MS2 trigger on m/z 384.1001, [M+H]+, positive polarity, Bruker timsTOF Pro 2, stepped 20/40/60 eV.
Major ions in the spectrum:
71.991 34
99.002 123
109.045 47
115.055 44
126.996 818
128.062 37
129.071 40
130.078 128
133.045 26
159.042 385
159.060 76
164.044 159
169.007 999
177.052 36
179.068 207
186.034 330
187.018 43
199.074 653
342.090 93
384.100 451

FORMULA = C17H16F3N3O2S
SMILES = c1(C(=O)NC2CC(c3ccc(C(F)(F)F)cc3)C2)csc(NC(C)=O)n1
NAME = 2-acetamido-N-[(1r,3r)-3-[4-(trifluoromethyl)phenyl]cyclobutyl]-1,3-thiazole-4-carboxamide
